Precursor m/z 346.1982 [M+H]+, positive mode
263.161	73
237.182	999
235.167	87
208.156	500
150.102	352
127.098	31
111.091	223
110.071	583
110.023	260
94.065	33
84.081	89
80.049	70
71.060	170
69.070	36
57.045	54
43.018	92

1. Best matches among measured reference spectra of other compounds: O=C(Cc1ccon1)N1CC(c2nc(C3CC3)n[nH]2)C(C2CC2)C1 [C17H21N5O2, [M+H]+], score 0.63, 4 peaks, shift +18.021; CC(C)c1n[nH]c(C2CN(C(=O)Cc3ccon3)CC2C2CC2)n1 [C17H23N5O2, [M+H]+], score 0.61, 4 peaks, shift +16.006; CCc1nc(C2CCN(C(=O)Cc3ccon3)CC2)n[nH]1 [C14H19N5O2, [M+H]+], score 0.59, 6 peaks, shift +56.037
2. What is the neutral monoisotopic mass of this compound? 345.1913
3. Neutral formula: C16H23N7O2
4. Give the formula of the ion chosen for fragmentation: C16H24N7O2+
5. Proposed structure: Cc1oncc1C(=O)NCc1nc(N(C)C)nc(N2CCCCC2)n1
6. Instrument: Orbitrap ID-X
7. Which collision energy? NCE 60%
